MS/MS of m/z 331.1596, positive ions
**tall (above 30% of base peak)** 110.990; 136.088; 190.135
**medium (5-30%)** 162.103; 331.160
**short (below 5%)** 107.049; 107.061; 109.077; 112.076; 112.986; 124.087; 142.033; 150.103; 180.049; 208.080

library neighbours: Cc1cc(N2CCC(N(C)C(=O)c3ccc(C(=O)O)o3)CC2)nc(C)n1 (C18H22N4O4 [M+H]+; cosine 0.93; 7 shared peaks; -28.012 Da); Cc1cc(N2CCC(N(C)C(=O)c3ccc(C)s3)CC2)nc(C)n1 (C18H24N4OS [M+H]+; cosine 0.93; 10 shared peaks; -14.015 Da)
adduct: [M+H]+
candidate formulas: C17H22N4OS (+2.7 ppm), C13H27FO6S (+3.3 ppm), C9H18F4N8O (-5.0 ppm), C12H22F4N4S (+6.6 ppm), C10H19FN10S (+7.4 ppm); 46 CHNOPSFCl formulas within 10 ppm
formula: C17H22N4OS
fragments: 190.135 C11H16N3+, 136.088 C7H10N3+, 110.990 C5H3OS+
groups: amide, piperidine, thiophene, pyrimidine
smiles: Cc1cc(N2CCC(N(C)C(=O)c3cccs3)CC2)nc(C)n1
instrument: Bruker timsTOF Pro 2
collision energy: 40 eV
ccs: 183.5
